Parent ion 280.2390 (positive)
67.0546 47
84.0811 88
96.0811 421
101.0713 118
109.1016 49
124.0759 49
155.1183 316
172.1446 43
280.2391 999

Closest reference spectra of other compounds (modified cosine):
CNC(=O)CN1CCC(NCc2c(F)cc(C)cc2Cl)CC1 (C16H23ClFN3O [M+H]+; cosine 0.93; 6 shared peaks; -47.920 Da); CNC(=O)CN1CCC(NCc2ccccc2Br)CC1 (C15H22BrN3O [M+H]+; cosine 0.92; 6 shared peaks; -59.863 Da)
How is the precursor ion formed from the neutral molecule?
[M+H]+
Empirical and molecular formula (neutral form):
C16H29N3O
Q: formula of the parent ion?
C16H30N3O+
Enter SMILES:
CNC(=O)CN1CCC(NC2CCC3CCC2C3)CC1
Common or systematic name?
2-[4-({bicyclo[3.2.1]octan-2-yl}amino)piperidin-1-yl]-N-methylacetamide
MS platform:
Bruker timsTOF Pro 2
Which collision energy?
stepped 20/40/60 eV
CCS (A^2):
168.7
